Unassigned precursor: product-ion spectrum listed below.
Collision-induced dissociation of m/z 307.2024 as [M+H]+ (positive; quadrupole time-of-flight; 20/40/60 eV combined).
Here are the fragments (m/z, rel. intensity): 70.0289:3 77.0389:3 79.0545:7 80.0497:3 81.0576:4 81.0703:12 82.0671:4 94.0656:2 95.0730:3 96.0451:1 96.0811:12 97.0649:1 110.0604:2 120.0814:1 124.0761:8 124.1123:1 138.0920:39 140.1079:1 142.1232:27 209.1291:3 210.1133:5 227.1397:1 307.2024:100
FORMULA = C17H26N2O3
GROUPS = amide; morpholine
SMILES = CCC(C(=O)N1CCOC2CCCCC21)c1c(C)noc1C
